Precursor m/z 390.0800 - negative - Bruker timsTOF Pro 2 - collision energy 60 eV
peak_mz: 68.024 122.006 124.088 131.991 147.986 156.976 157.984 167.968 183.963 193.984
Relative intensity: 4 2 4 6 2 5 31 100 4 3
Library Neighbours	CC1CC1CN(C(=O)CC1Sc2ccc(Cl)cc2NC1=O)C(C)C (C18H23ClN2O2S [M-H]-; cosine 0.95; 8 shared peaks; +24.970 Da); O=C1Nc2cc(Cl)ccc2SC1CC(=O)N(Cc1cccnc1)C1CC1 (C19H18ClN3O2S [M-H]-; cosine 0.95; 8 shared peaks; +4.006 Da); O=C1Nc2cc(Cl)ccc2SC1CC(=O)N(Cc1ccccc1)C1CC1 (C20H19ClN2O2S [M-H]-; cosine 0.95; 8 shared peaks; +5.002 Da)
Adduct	[M-H]-
Neutral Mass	391.0870
Formula	C17H18ClN5O2S
Smiles	O=C(CC1Sc2ccc(Cl)cc2NC1=O)N1CCC(n2cncn2)CC1
